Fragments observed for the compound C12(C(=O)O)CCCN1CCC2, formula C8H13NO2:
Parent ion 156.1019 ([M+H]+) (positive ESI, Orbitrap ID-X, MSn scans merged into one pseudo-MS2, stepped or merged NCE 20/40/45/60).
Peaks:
>30%: m/z 110.0963 / 156.1019
5-30%: m/z 68.0493 / 80.0494 / 82.0650 / 108.0807
<5%: m/z 41.0386 / 55.0541 / 67.0415 / 67.0541
